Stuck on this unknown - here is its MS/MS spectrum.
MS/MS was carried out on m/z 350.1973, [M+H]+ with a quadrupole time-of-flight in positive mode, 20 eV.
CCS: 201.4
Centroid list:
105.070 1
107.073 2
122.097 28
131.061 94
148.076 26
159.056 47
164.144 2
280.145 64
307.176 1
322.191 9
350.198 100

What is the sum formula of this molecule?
C20H23N5O
Give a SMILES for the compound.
Cc1ccc(C)c(N(C(=O)Cc2ccc(-n3cnnn3)cc2)C(C)C)c1
